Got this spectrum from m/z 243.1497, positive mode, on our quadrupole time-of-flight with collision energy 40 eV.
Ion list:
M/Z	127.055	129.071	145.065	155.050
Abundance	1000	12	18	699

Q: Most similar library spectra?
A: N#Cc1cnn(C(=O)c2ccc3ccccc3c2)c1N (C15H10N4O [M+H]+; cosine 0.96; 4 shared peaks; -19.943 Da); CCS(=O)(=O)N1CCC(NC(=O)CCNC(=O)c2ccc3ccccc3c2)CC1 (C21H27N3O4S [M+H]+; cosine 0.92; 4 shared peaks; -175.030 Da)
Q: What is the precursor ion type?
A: [M+H]+
Q: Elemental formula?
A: C15H18N2O
Q: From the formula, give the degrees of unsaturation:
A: 8
Q: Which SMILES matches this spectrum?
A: CC(CN)N(C)C(=O)c1ccc2ccccc2c1
